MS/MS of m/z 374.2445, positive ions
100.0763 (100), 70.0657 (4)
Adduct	[M+H]+
Neutral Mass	373.2365
Candidate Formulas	C21H31N3O3 (+1.8 ppm), C11H29F2N9O3 (+2.9 ppm), C11H32FN9O2S (-3.1 ppm), C16H31F4N3O2 (+5.3 ppm), C14H28FN9O2 (+6.0 ppm); 29 CHNOPSFCl formulas within 10 ppm
Formula	C21H31N3O3
Fragments	100.0763 C5H10NO+, 70.0657 C4H8N+
Groups	amide, tertiary amine, benzene ring, piperidine, morpholine
Smiles	CCCN(C(=O)C1COCCN1C)C1CCN(C(=O)c2ccccc2)CC1
Instrument	Bruker timsTOF Pro 2
Collision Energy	40 eV
Ccs	195.9
